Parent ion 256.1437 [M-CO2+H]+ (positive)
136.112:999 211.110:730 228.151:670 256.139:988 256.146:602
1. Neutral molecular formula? C16H17N3O3
2. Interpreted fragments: 228.151 C14H18N3+; 136.112 C9H14N+
3. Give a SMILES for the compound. c1ccccc1CC(C(=O)O)N(C)C(=O)c1cncnc1C
4. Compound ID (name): 2-[N-methyl-1-(4-methylpyrimidin-5-yl)formamido]-3-phenylpropanoic acid
5. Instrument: Bruker timsTOF Pro 2
6. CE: 20/40 eV combined
7. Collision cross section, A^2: 158.7
